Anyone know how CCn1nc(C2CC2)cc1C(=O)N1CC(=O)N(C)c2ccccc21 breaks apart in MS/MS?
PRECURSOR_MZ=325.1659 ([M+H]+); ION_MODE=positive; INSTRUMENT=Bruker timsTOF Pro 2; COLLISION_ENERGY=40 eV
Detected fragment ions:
strong (>30%): 135.0559 [C7H7N2O+] 161.0716 [C9H9N2O+] 163.0873 [C9H11N2O+]
medium (5-30%): 77.0389 [C6H5+] 133.0768 [C8H9N2+]
weak (<5%): 92.0499 [C6H6N+]
CCS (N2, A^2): 179.2
